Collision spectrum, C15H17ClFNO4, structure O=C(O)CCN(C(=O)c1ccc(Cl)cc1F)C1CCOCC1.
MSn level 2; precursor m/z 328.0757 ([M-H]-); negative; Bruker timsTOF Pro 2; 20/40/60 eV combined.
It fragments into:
108.985 -> I=28 C6H2Cl-
128.991 -> I=89 C6H3ClF-
256.055 -> I=100 C12H12ClFNO2-
328.077 -> I=22 C15H16ClFNO4-
Collision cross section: 176.3
